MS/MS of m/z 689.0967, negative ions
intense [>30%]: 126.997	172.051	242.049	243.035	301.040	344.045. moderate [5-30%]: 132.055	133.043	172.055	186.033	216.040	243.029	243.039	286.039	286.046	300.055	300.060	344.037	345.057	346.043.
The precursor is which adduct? [2M-H]-
Give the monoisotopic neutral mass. 345.0516
Formula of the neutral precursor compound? C16H12ClN3O4
Major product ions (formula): 300.055 C15H11ClN3O2-; 186.033 C8H9ClNO2-; 172.051 C9H6N3O-; 132.055 C7H6N3-; 126.997 C6H4ClO-
Which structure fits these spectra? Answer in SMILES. c1cc(Cl)ccc1OCC(=O)Nc1cccc(-c2noc(=O)[nH]2)c1
Instrument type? Bruker timsTOF Pro 2
Collision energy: 60 eV
CCS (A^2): 262.6
